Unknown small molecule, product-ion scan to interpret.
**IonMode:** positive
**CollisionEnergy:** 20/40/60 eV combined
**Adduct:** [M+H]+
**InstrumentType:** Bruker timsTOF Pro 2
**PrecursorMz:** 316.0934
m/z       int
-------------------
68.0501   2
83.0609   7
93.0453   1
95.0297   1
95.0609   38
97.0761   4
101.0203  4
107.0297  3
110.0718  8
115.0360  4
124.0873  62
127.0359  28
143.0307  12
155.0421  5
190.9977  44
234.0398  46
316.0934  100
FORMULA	C13H15F2N3O2S
SMILES	Cc1cc(F)c(S(=O)(=O)N(C)Cc2cnn(C)c2)cc1F
